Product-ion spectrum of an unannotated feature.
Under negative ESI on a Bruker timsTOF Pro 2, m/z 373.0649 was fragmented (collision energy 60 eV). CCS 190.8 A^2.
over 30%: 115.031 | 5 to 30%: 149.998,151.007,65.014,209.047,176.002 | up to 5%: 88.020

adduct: [M-H]-
formula: C16H15ClN6OS
groups: amide, benzene ring, thiazole, aryl chloride
name: 2-chloro-N-[1-(4-methyl-1,3-thiazol-2-yl)cyclobutyl]-4-(1H-1,2,3,4-tetrazol-1-yl)benzamide
smiles: Cc1csc(C2(NC(=O)c3ccc(-n4cnnn4)cc3Cl)CCC2)n1
